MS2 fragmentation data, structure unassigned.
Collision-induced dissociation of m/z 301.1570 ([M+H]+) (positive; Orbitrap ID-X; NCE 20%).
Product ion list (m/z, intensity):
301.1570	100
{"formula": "C15H17FN6", "rdbe": "10", "smiles": "Fc1cncnc1N1CCN(c2cc(C3CC3)ncn2)CC1"}
